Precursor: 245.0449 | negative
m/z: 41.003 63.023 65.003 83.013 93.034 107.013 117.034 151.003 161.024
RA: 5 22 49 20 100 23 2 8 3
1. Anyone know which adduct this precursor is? [M-H]-
2. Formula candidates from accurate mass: C7H11N4O4P (+1.6 ppm), C13H10O5 (-2.6 ppm), C9H6F4N4 (-2.8 ppm), C5H12ClFN4O4 (-3.8 ppm); 10 CHNOPSFCl formulas within 5 ppm
3. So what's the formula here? C13H10O5
4. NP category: Polyketides / Phloroglucinols
5. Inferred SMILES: O=C(c1ccc(O)cc1)c1c(O)cc(O)cc1O
6. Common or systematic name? iriflophenone
7. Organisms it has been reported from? Iris potaninii, Iris domestica
8. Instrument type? Orbitrap ID-X
9. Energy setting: NCE 60
